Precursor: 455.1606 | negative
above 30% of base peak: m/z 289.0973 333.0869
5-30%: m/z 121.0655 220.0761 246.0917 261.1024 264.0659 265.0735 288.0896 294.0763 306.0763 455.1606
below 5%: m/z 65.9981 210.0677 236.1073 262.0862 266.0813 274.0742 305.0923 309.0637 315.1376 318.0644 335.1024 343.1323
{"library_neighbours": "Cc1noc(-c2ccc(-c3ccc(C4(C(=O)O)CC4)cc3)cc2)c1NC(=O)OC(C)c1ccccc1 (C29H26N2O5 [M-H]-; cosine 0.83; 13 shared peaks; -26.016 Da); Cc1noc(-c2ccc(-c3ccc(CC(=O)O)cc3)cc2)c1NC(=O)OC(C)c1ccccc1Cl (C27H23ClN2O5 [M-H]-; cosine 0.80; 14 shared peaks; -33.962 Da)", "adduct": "[M-H]-", "neutral_mass": "456.1685", "candidate_formulas": "C19H28N4O7S (0.0 ppm), C27H24N2O5 (-1.4 ppm), C18H26F2N8S2 (-2.4 ppm), C24H25FN2O6 (-3.9 ppm); 129 CHNOPSFCl formulas within 5 ppm", "formula": "C27H24N2O5", "class": "Biphenyls and derivatives", "smiles": "Cc1noc(-c2ccc(-c3ccc(CC(=O)O)cc3)cc2)c1NC(=O)OC(C)c1ccccc1", "instrument": "Orbitrap ID-X", "collision_energy": "20% (normalized)"}
